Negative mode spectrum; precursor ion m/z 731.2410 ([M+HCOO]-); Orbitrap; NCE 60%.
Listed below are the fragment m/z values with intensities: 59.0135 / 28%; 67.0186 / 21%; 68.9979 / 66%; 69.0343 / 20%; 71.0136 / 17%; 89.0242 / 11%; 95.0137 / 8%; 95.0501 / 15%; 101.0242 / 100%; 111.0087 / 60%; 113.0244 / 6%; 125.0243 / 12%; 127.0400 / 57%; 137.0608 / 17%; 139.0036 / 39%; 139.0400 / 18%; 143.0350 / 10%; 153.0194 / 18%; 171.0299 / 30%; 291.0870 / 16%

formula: C31H42O17
name: Excelside b
smiles: CC=C1C(OC2OC(COC3OC(CO)C(O)C(O)C3O)C(O)C(O)C2O)OC=C(C(=O)OC)C1CC(=O)OCCc1ccc(O)cc1
